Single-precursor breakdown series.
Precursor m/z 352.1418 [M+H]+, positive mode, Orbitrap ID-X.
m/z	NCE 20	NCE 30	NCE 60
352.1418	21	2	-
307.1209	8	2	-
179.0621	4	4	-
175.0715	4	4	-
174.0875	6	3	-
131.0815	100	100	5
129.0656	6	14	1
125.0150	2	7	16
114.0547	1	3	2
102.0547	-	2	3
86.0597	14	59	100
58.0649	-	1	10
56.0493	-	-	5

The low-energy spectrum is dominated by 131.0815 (C5H11N2O2+), the high-energy spectrum by 86.0597 (C4H8NO+).
- Which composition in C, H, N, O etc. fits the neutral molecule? C17H22ClN3O3
- Tentative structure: NC(=O)C1CN(C(=O)NCC2(c3ccc(Cl)cc3)CCC2)CCO1
